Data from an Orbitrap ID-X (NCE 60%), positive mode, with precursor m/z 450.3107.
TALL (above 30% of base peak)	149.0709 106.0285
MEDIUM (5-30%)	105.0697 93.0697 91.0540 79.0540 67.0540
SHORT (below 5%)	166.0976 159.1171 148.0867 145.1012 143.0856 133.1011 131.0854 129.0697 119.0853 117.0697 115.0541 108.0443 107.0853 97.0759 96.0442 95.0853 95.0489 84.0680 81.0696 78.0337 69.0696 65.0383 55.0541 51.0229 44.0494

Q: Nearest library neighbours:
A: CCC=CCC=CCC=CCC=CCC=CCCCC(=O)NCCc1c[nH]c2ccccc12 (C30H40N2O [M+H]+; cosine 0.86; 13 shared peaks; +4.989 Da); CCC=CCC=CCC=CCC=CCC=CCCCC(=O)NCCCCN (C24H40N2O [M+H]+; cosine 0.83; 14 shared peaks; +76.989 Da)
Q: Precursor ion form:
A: [M+H]+
Q: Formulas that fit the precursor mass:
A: C18H37F2N9O2 (-0.9 ppm), C28H39N3O2 (-1.8 ppm), C21H44N3O5P (+3.5 ppm), C24H35N9 (+4.2 ppm), C25H40FN3O3 (-4.3 ppm); 22 CHNOPSFCl formulas within 5 ppm
Q: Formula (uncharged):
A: C28H39N3O2
Q: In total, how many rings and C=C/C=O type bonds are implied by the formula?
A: 11
Q: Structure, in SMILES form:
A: CCC=CCC=CCC=CCC=CCC=CCCCC(=O)NCCNC(=O)c1cccnc1
Q: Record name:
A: Nicodicosapent
